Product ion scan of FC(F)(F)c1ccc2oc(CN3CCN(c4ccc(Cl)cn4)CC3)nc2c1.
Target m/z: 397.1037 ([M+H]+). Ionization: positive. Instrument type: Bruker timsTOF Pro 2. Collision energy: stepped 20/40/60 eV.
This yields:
mass/charge | norm. int. | ion
:--- | :--- | :---
210.0801 | 1.00 | 
397.1042 | 0.83 | C18H17ClF3N4O+
155.0377 | 0.64 | 
181.0534 | 0.64 | 
111.9953 | 0.10 | C5H3ClN+
195.0563 | 0.08 | 
153.0223 | 0.08 | 
82.0655 | 0.05 | C5H8N+
129.0219 | 0.04 | C5H6ClN2+
179.0378 | 0.04 | 
167.0374 | 0.03 | C8H8ClN2+
139.0062 | 0.03 | C6H4ClN2+
180.0346 | 0.03 | 
166.0297 | 0.03 | 
CCS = 190.4
